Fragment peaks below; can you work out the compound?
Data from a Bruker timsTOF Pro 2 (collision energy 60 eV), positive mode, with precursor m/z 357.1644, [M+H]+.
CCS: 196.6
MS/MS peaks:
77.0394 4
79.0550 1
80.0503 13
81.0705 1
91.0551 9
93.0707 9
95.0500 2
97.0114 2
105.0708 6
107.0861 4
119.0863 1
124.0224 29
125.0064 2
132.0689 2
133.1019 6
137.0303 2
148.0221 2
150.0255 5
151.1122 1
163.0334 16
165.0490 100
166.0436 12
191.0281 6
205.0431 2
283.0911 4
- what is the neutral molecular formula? C20H24N2O2S
- Assigned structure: Cc1nc2ccc(NC(=O)CC34CC5CC(CC(O)(C5)C3)C4)cc2s1
